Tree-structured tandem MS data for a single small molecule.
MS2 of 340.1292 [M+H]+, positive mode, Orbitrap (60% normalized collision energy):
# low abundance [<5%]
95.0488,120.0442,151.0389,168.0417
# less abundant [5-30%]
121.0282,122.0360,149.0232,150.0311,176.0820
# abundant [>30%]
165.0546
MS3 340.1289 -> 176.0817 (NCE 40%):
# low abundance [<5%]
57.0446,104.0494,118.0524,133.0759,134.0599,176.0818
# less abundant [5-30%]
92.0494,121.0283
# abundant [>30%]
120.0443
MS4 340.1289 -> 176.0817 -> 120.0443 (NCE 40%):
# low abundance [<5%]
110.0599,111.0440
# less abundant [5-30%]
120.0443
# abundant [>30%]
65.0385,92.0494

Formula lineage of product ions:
C18H18N3O4+ -(C9H8O3)-> C9H10N3O+ -(C2H4N2)-> C7H6NO+
1. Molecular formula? C18H17N3O4
2. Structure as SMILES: COc1cccc(C(=O)Nc2ccc(-c3nnc(C)o3)cc2)c1OC
